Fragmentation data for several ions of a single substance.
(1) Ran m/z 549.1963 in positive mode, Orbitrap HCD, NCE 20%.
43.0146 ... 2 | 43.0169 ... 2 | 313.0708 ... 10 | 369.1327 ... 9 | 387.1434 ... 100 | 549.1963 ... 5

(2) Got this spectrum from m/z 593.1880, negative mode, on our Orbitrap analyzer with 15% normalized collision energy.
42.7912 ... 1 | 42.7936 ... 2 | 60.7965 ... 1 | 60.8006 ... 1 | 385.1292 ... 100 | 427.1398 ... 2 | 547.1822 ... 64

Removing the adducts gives 548.1890 from 549.1963 as [M+H]+; 548.1898 from 593.1880 as [M+HCOO]-.
Determine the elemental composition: C27H32O12
Fragment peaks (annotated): from the [M+HCOO]- precursor, 547.1822 C27H31O12-, 385.1292 C21H21O7-
Compound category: Phenylpropanoids and polyketides / Flavonoids
2D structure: COc1ccc(-c2oc3c(CCC(C)(C)O)c(OC4OC(CO)C(O)C(O)C4O)cc(O)c3c(=O)c2O)cc1
Proper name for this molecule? Maohuoside A
